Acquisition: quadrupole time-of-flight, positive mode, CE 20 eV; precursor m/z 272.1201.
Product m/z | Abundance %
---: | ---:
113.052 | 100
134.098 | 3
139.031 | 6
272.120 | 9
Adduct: [M+H]+
Formula: C15H14FN3O
Fragments: 139.031 C6H4FN2O+; 113.052 C5H6FN2+
Smiles: O=C(Nc1ccncc1F)NC1CC1c1ccccc1
Name: 1-(3-fluoropyridin-4-yl)-3-(2-phenylcyclopropyl)urea
